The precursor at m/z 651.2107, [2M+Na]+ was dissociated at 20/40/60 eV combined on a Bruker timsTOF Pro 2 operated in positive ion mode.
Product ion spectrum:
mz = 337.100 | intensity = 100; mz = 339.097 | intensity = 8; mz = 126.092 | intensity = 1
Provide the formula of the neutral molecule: C14H19FN2O3S. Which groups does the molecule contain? lactam, sulfonamide, benzene ring, aryl fluoride. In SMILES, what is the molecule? Cc1ccc(S(=O)(=O)NC(C)CN2CCCC2=O)c(F)c1. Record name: 2-fluoro-4-methyl-N-[1-(2-oxopyrrolidin-1-yl)propan-2-yl]benzene-1-sulfonamide.
